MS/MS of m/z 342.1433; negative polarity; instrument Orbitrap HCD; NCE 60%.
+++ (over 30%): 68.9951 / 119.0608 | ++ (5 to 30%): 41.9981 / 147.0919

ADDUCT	[M-H]-
CANDIDATE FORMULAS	C16H20F3N3O2 (-0.5 ppm), C15H31Cl2NOS (+0.7 ppm), C13H21F4N3O3 (-3.9 ppm), C9H17F4N9O (+4.0 ppm), C12H22N7O3P (-4.7 ppm); 26 CHNOPSFCl formulas within 5 ppm
FORMULA	C16H20F3N3O2
FRAGMENTS	119.0608 C7H7N2-; 68.9951 CF3-; 41.9981 CNO-
DIAGNOSTIC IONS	41.9981 = cyanate
SMILES	O=C(Nc1ccc(C2CCC2)cn1)N1CCC(O)(C(F)(F)F)CC1
NAME	N-(5-cyclobutylpyridin-2-yl)-4-hydroxy-4-(trifluoromethyl)piperidine-1-carboxamide
